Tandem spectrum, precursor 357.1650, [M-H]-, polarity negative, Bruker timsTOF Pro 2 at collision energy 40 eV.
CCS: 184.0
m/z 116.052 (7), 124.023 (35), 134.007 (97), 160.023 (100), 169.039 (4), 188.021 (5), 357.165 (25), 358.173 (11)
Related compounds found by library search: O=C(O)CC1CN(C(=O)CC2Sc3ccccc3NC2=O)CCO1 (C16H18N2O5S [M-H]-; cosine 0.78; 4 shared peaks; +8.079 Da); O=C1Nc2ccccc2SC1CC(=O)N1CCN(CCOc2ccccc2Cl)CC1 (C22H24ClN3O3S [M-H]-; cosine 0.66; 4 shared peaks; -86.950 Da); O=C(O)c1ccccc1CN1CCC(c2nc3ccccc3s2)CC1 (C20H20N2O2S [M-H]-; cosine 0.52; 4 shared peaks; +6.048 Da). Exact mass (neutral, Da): 358.1715. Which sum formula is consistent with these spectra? C20H26N2O2S. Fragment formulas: 160.023 C9H6NS-; 134.007 C7H4NS-; 124.023 C6H6NS-; 116.052 C8H6N-. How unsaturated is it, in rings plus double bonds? 9. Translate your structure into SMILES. c1cccc2c1NC(=O)C(CC(=O)N(C1CCCC1)C1CCCC1)S2.
